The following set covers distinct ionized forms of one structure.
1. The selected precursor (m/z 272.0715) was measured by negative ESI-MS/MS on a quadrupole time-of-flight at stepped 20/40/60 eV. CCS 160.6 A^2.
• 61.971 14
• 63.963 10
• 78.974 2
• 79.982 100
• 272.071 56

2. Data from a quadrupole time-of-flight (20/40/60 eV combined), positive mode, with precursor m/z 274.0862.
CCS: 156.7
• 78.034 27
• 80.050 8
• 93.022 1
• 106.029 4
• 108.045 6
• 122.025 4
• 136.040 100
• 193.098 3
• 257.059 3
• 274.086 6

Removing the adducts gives 273.0788 from 272.0715 as [M-H]-; 273.0789 from 274.0862 as [M+H]+.
- Molecular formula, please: C10H15N3O4S
- Main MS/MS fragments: from the [M-H]- precursor, 79.982 H2NO2S-; 63.963 O2S-; 61.971 NOS-
- Write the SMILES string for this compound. COc1ncccc1C(=O)NCC(C)S(N)(=O)=O
- What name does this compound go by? 2-methoxy-N-(2-sulfamoylpropyl)pyridine-3-carboxamide
